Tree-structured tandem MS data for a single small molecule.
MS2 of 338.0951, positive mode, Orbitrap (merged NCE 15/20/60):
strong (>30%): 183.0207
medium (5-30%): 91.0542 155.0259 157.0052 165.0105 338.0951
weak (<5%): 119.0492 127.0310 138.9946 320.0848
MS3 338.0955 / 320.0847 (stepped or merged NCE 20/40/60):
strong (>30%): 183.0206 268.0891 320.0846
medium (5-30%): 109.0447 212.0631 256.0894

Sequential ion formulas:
C17H18ClFNO3+, minus H2O gives C17H16ClFNO2+
By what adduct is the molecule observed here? [M+H]+
What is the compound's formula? C17H17ClFNO3
Assigned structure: OC(CNCc1cc(Cl)c2c(c1)OCCO2)c1ccccc1F
